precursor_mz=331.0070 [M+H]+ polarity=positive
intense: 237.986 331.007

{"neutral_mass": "330.0004", "formula": "C15H11BrN2O2", "smiles": "Cc1cc(NC(=O)c2ccco2)c2cc(Br)ccc2n1", "name": "N-(6-bromo-2-methylquinolin-4-yl)furan-2-carboxamide", "instrument": "Orbitrap ID-X", "collision_energy": "NCE 20"}
